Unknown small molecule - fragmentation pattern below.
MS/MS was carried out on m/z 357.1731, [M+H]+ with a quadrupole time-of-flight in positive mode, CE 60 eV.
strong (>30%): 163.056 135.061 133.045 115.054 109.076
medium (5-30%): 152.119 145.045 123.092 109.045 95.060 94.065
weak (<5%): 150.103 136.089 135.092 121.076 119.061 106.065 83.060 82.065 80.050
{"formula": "C19H21FN4O2", "smiles": "c1(C(C)NC(=O)N2CCCc3c(cnn3C)C2)cc2cc(F)ccc2o1"}
